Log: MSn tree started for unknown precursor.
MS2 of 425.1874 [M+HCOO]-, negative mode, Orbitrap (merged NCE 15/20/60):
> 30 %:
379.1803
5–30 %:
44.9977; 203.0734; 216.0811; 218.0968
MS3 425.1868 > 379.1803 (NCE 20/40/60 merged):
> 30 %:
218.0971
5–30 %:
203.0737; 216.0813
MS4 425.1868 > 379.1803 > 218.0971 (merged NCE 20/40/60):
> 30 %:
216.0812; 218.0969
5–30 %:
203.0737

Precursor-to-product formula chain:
C27H25N2O3- -(CH2O2)-> C26H23N2O- -(C10H11NO)-> C16H12N-
Formula: C26H24N2O
Class: Phenylquinolines
Smiles: CCC(NC(=O)c1c(C)c(-c2ccccc2)nc2ccccc12)c1ccccc1
